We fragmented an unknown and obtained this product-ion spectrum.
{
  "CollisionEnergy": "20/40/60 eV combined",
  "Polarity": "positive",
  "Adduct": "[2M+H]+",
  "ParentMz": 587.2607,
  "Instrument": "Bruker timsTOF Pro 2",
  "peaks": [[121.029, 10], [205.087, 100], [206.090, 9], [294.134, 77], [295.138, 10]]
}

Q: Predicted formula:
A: C15H19NO5
Q: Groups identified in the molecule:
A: carboxylic acid; amide; benzene ring
Q: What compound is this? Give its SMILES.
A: CC(NC(=O)c1cccc(OCC2CCCO2)c1)C(=O)O
